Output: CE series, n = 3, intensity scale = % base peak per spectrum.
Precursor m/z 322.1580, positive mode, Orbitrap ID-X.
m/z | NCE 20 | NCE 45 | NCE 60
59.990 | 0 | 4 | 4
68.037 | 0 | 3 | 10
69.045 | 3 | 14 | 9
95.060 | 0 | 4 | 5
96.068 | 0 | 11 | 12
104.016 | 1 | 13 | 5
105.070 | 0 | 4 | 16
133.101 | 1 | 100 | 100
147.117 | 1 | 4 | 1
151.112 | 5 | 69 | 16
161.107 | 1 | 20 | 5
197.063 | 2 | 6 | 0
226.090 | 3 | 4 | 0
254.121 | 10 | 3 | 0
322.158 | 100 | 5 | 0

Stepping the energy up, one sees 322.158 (C16H24N3O2S+) lose its lead to 133.101 (C10H13+).
Adduct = [M+H]+
Fragments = 133.101 C10H13+, 104.016 C3H6NOS+, 96.068 C5H8N2+, 69.045 C3H5N2+, 68.037 C3H4N2+
Formula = C16H23N3O2S
Smiles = S(=O)(=O)(NCCCn1ccnc1)c1c(C)c(C)cc(C)c1C
